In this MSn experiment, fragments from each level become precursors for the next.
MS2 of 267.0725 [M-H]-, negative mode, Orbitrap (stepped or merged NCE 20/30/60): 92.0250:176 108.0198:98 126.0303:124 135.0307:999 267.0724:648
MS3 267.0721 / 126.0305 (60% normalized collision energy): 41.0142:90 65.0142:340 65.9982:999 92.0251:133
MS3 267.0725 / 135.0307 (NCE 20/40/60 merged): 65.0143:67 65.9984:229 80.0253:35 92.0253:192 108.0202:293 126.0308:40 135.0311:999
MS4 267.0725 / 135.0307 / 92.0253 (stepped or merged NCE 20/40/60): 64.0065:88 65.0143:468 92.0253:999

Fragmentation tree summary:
C10H11N4O5-, minus C5H8O4 gives C5H3N4O-, minus CHNO gives C4H2N3-
Composition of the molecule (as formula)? C10H12N4O5. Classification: Purine nucleosides. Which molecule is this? inosine. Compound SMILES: O=c1nc[nH]c2c1ncn2C1OC(CO)C(O)C1O. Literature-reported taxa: Homo sapiens, Fritillaria thunbergii, Escherichia coli and others.
